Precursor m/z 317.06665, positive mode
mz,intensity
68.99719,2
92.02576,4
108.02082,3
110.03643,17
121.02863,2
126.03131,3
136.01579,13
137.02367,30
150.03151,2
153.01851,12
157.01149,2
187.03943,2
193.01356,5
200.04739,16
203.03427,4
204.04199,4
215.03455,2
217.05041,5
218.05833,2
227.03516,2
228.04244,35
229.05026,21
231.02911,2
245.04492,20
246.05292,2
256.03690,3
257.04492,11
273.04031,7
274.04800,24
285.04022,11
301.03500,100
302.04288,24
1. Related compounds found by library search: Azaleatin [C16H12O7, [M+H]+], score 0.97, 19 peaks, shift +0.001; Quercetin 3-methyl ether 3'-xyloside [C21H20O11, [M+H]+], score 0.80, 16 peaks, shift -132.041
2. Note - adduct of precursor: [M+H]+
3. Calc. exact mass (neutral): 316.0583
4. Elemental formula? C16H12O7
5. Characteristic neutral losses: CH3 (a methyl radical) to 302.04288
6. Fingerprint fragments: 153.01851 = flavonoid A-ring RDA ion (1,3A+)
7. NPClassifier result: Shikimates and Phenylpropanoids; Flavonoids; Flavonols
8. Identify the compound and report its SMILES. c1c(-c2oc3cc(O)cc(O)c3c(=O)c2OC)ccc(O)c1O
9. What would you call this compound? 3-O-Methylquercetin
10. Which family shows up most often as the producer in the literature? Asteraceae
11. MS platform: Orbitrap ID-X
12. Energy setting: 60% (normalized)
